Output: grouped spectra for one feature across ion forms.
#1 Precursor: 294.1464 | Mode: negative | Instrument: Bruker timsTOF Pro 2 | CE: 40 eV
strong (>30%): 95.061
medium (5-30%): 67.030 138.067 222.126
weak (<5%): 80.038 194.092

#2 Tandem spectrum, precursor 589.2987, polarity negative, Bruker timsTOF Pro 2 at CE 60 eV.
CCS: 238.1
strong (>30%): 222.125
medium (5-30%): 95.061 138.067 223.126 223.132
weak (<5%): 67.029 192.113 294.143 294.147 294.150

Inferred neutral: 295.1537 from 294.1464 as [M-H]-, 295.1530 from 589.2987 as [2M-H]-
{"formula": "C14H21N3O4", "fragments": "from the [M-H]- precursor, 222.126 C11H16N3O2-; 138.067 C6H8N3O-; 95.061 C5H7N2-; 67.030 C3H3N2-", "smiles": "CCn1cc(C(=O)N(CCC(=O)O)CC2CCCO2)cn1"}
